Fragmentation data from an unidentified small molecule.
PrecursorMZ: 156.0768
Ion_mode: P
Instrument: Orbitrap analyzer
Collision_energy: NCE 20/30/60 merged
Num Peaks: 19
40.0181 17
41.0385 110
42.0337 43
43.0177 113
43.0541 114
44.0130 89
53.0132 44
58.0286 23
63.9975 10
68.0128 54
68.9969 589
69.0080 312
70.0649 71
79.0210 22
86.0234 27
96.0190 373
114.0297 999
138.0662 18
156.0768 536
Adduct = [M+H]+
Formula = C6H9N3O2
Smiles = CC(C)n1cc(C(=O)O)nn1
